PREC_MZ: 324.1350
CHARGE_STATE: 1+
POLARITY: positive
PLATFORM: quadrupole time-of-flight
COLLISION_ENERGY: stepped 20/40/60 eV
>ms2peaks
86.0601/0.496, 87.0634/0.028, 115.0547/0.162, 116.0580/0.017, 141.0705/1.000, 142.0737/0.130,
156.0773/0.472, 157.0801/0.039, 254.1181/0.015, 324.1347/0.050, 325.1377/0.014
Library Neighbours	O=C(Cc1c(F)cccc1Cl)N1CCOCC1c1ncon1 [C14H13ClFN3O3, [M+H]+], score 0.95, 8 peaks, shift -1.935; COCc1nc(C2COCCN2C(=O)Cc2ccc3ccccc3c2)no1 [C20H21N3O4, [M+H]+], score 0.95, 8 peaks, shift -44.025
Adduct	[M+H]+
Neutral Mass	323.1270
Formula	C18H17N3O3
Smiles	c1(CC(=O)N2CCOCC2c2ncon2)ccc2ccccc2c1
